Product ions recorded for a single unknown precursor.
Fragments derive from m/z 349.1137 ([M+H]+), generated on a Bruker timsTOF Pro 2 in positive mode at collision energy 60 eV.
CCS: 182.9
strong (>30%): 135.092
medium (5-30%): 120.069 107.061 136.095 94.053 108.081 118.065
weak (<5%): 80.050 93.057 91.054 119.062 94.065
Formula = C16H17FN4O2S
Smiles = CN(Cc1cn2c(n1)CCCC2)S(=O)(=O)c1ccc(C#N)cc1F
